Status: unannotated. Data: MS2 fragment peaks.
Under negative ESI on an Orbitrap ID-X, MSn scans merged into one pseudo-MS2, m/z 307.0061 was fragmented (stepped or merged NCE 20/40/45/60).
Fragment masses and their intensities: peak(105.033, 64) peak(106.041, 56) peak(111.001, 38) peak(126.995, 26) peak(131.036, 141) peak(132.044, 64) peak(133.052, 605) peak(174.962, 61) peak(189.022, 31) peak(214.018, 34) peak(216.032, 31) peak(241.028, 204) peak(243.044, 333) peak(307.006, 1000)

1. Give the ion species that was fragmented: [M-H]-
2. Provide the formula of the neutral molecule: C12H9ClN4O2S
3. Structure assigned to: 4-CHLORO-N-{[1,2,4]TRIAZOLO[1,5-A]PYRIDIN-8-YL}BENZENE-1-SULFONAMIDE
4. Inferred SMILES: O=S(=O)(Nc1cccn2ncnc12)c1ccc(Cl)cc1
